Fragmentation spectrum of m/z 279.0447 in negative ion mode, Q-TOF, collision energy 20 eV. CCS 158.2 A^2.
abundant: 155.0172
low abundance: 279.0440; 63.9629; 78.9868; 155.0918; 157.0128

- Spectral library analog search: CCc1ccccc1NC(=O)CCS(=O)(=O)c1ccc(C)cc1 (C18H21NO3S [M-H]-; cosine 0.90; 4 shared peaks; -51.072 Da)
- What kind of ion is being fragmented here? [M-H]-
- Predicted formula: C12H12N2O4S
- Structure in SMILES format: c1ccccc1S(=O)(=O)CC(=O)Nc1cc(C)no1
- Can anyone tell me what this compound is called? 2-(benzenesulfonyl)-N-(3-methyl-1,2-oxazol-5-yl)acetamide
